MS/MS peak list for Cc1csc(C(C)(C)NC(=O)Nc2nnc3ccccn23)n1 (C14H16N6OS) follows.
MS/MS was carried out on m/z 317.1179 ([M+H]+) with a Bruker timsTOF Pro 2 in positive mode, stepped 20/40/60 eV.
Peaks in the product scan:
m/z 93.0453 -> 19; 135.0673 -> 2; 140.0533 -> 64; 157.0800 -> 9; 161.0462 -> 100; 178.0725 -> 5
Ion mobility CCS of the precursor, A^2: 175.6
